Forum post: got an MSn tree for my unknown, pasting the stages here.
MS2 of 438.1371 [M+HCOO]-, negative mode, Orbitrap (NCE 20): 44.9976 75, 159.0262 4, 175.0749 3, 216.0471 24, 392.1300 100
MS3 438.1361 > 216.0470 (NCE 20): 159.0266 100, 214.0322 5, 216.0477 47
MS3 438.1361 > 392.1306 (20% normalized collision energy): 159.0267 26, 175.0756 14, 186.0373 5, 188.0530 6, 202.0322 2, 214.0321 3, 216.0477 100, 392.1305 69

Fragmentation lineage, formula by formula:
C24H24NO5S- -(CH2O2)-> C23H22NO3S-
1. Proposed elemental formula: C23H23NO3S
2. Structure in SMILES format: COc1ccc2c(c1)CCCC2(O)CNC(=O)c1ccc(-c2ccsc2)cc1
3. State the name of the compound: N-[(1-hydroxy-6-methoxy-1,2,3,4-tetrahydronaphthalen-1-yl)methyl]-4-(thiophen-3-yl)benzamide
